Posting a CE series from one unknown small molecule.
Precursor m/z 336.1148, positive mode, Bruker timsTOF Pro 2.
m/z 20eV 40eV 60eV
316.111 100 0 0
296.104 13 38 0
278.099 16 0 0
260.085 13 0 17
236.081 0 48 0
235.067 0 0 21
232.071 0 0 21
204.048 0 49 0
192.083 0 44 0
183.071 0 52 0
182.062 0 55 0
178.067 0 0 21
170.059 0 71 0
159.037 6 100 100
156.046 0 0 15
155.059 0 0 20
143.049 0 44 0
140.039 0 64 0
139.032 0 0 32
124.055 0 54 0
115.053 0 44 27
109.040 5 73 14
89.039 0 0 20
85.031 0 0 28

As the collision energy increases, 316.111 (C16H15FN3O3+) gives way to 159.037 (C6H5F2N2O+) as the dominant ion.
Q: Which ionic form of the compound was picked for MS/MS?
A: [M+H]+
Q: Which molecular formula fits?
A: C16H15F2N3O3
Q: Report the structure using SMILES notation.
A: Cn1ncc(C(=O)Nc2ccc(C3CC3C(=O)O)cc2)c1C(F)F
Q: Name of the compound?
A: rac-(1R,2R)-2-{4-[5-(difluoromethyl)-1-methyl-1H-pyrazole-4-amido]phenyl}cyclopropane-1-carboxylic acid
